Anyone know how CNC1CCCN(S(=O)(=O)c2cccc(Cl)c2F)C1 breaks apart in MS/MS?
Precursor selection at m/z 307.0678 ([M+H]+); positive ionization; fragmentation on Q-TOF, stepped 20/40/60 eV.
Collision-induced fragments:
(307.0683 : 0.565)
(276.0267 : 1.000)
(221.9791 : 0.147)
(192.9528 : 0.368)
(156.9970 : 0.199)
(144.9856 : 0.023)
(128.9905 : 0.568)
(108.9842 : 0.133)
(83.0731 : 0.021)
(82.0652 : 0.021)
Ion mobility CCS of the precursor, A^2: 164.7
